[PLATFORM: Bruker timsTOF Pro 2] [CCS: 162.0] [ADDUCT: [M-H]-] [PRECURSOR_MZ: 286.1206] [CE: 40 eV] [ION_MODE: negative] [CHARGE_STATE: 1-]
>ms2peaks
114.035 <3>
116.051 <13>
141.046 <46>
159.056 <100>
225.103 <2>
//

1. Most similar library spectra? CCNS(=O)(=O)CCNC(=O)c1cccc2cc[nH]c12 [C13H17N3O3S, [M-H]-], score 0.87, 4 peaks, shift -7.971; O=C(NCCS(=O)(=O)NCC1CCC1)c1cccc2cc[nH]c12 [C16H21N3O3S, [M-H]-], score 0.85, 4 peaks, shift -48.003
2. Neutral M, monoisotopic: 287.1270
3. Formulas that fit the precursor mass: C15H17N3O3 (+3.1 ppm), C14H22ClNO3 (-3.3 ppm), C13H19F2N3S (+3.8 ppm), C11H21F3NO2P (+5.8 ppm), C10H23F2N3S2 (-7.9 ppm); 27 CHNOPSFCl formulas within 10 ppm
4. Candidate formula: C15H17N3O3
5. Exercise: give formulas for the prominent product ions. 159.056 C9H7N2O-; 141.046 C9H5N2-; 116.051 C8H6N-; 114.035 C8H4N-
6. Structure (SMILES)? NC(=O)C1(O)CCN(C(=O)c2cccc3cc[nH]c23)CC1
